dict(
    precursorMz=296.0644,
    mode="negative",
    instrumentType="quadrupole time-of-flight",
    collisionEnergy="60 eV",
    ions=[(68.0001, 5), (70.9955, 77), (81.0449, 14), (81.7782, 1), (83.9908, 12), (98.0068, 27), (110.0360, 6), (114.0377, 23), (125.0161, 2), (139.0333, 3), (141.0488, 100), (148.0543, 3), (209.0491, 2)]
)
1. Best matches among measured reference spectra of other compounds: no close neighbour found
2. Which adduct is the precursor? [M-H]-
3. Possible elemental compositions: C11H15N5OS2 (-0.4 ppm), C6H15F3N3O5P (+5.2 ppm), C11H9F6N3 (+5.4 ppm); 44 CHNOPSFCl formulas within 10 ppm
4. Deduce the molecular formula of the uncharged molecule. C11H15N5OS2
5. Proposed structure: CCc1nnc(NC(=O)N(C)Cc2scnc2C)s1
